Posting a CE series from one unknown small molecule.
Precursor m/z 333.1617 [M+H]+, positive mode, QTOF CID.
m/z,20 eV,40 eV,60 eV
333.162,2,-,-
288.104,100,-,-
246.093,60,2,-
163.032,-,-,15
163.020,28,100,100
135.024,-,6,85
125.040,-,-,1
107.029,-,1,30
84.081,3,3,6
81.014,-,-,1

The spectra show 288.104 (C16H15FNO3+) as the strongest signal at low energy, with 163.020 (C9H4FO2+) taking its place at high energy.
FRAGMENTS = 288.104 C16H15FNO3+; 246.093 C14H13FNO2+; 163.020 C9H4FO2+; 135.024 C8H4FO+; 107.029 C7H4F+
FORMULA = C18H21FN2O3
SMILES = CCNC(=O)CC1CCCCN1C(=O)c1ccc(F)c2occc12
